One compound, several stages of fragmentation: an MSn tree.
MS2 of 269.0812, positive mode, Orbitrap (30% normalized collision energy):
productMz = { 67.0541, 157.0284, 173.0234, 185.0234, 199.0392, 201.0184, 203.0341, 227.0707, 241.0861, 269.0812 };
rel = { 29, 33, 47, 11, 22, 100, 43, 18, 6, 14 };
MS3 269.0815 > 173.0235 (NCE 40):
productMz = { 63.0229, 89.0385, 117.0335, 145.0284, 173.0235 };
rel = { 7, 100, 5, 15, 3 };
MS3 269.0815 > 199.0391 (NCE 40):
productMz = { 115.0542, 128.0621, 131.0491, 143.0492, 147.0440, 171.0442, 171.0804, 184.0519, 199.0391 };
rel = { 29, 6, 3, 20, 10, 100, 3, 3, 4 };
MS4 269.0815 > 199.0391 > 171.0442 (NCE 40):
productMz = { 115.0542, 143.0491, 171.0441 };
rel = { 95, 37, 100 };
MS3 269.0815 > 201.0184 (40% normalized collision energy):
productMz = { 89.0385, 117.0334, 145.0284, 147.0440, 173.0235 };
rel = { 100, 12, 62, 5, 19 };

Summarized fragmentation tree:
C16H13O4+ -(C6H8O)-> C10H5O3+
C16H13O4+ -(C4H6O)-> C12H7O3+ -(CO)-> C11H7O2+
C16H13O4+ -(C5H8)-> C11H5O4+
Adduct	[M+H-H2O]+
Formula	C16H14O5
Np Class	Shikimates and Phenylpropanoids > Coumarins > Furocoumarins
Smiles	CC1(C)OC1COc1c2occc2cc2ccc(=O)oc12
Name	Heraclenin
